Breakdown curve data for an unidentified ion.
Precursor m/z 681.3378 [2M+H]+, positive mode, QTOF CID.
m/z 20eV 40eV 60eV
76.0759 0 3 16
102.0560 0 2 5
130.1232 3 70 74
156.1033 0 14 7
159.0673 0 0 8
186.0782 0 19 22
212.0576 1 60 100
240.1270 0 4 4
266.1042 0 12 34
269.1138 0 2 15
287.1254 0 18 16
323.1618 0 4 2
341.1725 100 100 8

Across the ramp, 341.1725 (C17H21N6O2+) is the base peak at the low end and 212.0576 (C10H6N5O+) at the high end.
Which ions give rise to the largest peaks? 341.1725 C17H21N6O2+; 287.1254 C13H15N6O2+; 269.1138 C13H13N6O+; 266.1042 C14H12N5O+; 212.0576 C10H6N5O+; 186.0782 C9H8N5+; 156.1033 C8H14NO2+; 130.1232 C7H16NO+
Predicted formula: C17H20N6O2
Write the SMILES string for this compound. N#Cc1cccnc1-n1cc(NC(=O)N(CCCO)C2CCC2)cn1
